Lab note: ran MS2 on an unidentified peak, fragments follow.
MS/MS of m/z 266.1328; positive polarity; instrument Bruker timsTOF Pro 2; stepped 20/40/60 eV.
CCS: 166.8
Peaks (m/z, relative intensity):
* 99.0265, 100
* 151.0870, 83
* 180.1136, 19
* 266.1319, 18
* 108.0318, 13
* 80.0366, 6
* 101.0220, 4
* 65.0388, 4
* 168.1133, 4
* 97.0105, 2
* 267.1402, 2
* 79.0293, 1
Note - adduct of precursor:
[M+H-H2O]+
What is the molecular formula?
C13H21N3O2S
Which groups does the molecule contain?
amide, alcohol, thioether, pyrazole
SMILES:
CC(C)Cc1cc(C(=O)NCC2(O)CCSC2)[nH]n1
